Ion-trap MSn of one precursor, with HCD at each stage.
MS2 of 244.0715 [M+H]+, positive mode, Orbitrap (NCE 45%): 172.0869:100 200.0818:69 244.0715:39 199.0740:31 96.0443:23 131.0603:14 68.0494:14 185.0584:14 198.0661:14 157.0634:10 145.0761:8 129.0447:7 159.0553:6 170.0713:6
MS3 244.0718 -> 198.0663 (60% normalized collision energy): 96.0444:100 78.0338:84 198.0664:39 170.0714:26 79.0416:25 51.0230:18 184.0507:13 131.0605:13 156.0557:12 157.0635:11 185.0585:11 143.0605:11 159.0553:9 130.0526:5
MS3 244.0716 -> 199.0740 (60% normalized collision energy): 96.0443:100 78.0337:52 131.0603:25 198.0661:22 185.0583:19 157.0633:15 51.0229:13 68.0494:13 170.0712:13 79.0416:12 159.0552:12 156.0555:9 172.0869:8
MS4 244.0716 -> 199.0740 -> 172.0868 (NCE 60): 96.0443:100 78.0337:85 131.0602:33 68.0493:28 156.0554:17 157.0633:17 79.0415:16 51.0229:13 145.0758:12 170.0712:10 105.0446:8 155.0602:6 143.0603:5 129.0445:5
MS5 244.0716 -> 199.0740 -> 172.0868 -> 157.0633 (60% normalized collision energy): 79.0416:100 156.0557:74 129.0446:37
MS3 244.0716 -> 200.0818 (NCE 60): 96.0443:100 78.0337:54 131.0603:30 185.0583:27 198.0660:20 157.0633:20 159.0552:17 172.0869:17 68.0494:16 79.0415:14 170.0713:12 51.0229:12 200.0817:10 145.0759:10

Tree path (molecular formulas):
C12H10N3O3+ -(CH2O2)-> C11H8N3O+
C12H10N3O3+ -(CHO2)-> C11H9N3O+
C12H10N3O3+ -(CO2)-> C11H10N3O+
Formula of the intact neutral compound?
C12H9N3O3
Deduced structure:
Cn1c(C(=O)O)cc2c(=O)n3ccccc3nc21
